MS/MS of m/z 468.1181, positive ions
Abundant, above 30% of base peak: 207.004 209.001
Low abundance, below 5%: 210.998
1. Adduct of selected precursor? [M+H]+
2. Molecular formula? C21H26ClN3O3S2
3. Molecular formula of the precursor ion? C21H27ClN3O3S2+
4. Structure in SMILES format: O=C(CN1CCN(Cc2ccc(-c3ccccc3Cl)s2)CC1)NC1CCS(=O)(=O)C1
5. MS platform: Bruker timsTOF Pro 2
6. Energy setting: 40 eV
7. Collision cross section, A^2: 208.2
